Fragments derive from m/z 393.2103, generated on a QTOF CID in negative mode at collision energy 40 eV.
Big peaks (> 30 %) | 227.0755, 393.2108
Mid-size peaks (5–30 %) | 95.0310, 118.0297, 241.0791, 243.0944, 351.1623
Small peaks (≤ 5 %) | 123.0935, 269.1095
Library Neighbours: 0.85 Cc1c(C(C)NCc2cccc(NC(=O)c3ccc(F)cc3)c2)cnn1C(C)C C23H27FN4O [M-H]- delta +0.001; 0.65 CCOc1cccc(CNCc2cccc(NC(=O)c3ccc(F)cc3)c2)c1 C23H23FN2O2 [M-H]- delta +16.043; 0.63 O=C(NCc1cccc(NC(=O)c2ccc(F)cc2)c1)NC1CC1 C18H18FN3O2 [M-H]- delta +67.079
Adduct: [M-H]-
Candidate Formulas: C23H27FN4O (+1.7 ppm), C19H35FO5S (-3.4 ppm), C17H29F3N4O3 (-4.1 ppm), C16H24F2N10 (+5.7 ppm), C20H37ClFO2P (-7.1 ppm); 60 CHNOPSFCl formulas within 10 ppm
Formula: C23H27FN4O
Neutral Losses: C3H6 (propene) to 351.1623
Groups: amide, secondary amine, benzene ring, pyrazole, aryl fluoride
Smiles: Cc1c(C(C)NCc2ccc(NC(=O)c3ccc(F)cc3)cc2)cnn1C(C)C
